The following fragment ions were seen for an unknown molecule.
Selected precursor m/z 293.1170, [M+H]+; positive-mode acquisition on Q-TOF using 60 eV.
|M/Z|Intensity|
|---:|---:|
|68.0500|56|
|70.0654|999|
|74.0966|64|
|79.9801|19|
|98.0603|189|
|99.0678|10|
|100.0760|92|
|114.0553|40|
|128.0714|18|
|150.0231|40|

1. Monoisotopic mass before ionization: 292.1093
2. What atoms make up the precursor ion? C11H21N2O5S+
3. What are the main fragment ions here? 100.0760 C5H10NO+; 98.0603 C5H8NO+; 70.0654 C4H8N+
4. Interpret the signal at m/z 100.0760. C5H10NO+
5. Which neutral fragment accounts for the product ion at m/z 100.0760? C6H11NO4S
6. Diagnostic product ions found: 70.0654 = pyrrolinium (proline/pyrrolidine immonium)
7. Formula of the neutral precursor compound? C11H20N2O5S
8. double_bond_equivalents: 3
9. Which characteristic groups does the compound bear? carboxylic acid, amide, sulfonamide, pyrrolidine
10. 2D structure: CCN(CC)S(=O)(=O)CC(=O)N1CCCC1C(=O)O
